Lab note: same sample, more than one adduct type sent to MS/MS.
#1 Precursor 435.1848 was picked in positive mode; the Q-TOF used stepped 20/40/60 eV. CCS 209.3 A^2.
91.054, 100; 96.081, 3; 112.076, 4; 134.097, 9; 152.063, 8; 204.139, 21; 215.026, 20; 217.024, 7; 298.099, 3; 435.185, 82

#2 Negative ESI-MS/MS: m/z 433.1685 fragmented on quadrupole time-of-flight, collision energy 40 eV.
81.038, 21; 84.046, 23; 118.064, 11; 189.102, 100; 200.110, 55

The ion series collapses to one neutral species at 434.1775 from 435.1848 as [M+H]+; 434.1758 from 433.1685 as [M-H]-.
Molecular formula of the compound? C26H27ClN2O2. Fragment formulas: from the [M+H]+ precursor, 215.026 C13H8ClO+; 204.139 C13H18NO+; 152.063 C12H8+; 134.097 C9H12N+; 91.054 C7H7+. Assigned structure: O=C(NC1CCN(Cc2ccccc2)CC1CO)c1cc(-c2ccccc2)ccc1Cl.
